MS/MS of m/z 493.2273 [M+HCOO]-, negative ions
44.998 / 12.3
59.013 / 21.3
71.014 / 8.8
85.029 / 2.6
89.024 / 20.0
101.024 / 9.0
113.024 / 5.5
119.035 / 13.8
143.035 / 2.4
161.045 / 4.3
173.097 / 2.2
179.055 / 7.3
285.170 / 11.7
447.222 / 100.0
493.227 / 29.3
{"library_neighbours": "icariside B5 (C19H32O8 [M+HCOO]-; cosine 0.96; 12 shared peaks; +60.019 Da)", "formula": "C21H36O10", "neutral_losses": "CH2O2 (formic acid from the adduct) to 447.222", "class": "Lipids and lipid-like molecules > Prenol lipids > Terpene glycosides", "np_class": "Terpenoids / Sesquiterpenoids", "smiles": "CC(C)(OC1OC(CO)C(O)C(O)C1O)C1CCC(O)(CO)C2CC(=O)C(C)(O)C2C1", "name": "Atractyloside A", "main_genus": "Atractylodes", "instrument": "Orbitrap ID-X", "collision_energy": "stepped or merged NCE 20/30/60"}
